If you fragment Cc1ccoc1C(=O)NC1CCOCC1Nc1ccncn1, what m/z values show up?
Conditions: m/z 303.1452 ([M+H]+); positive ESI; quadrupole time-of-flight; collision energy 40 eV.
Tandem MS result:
strong (>30%): 96.0562 109.0292 178.0981
medium (5-30%): 83.0495 108.0563 122.0724 148.0873 150.0665 160.0877 221.1048 285.1354
weak (<5%): 81.0450 95.0610 126.0560 133.0766 303.1454
CCS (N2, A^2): 175.3
